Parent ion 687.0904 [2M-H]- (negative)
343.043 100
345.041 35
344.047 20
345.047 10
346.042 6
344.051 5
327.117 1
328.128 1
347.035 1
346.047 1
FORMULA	C16H13ClN4OS
INSTRUMENT	Bruker timsTOF Pro 2
COLLISION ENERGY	20 eV
CCS	251.3
